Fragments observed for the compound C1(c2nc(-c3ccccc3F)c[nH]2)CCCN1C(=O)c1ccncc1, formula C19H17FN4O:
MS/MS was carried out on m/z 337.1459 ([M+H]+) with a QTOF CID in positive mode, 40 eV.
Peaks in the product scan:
[78.0337:2] [C5H4N+] [106.0289:8] [C6H4NO+] [109.0452:2] [C7H6F+] [136.0561:7] [200.0749:7] [C12H9FN2+] [202.0904:5] [C12H11FN2+] [213.0829:3] [C13H10FN2+] [215.0984:100] [C13H12FN2+]
Ion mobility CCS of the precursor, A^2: 182.0
